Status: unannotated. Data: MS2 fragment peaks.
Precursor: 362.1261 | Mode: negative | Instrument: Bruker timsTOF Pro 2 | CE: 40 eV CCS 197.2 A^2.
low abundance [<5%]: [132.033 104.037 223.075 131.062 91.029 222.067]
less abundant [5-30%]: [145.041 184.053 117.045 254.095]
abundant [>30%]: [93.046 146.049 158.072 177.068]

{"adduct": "[M-H]-", "neutral_mass": "363.1331", "precursor_ion": "C19H16N5O3-", "formula": "C19H17N5O3", "groups": "amide; methoxy; benzene ring; pyridine; pyrazole", "smiles": "COCc1nc2cc(NC(=O)c3cnn(-c4ccccn4)c3C)ccc2o1"}
